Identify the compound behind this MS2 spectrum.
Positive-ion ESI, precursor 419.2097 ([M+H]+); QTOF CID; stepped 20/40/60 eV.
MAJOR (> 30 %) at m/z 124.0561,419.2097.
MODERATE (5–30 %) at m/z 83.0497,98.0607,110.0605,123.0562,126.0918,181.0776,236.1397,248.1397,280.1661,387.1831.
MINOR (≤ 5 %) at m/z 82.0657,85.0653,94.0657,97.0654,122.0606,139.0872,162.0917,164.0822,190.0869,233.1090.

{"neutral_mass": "418.2016", "precursor_ion": "C21H28FN4O4+", "formula": "C21H27FN4O4", "smiles": "COC1(c2nc(C3CCOCC3)no2)CCN(CC(=O)Nc2ccccc2F)CC1"}
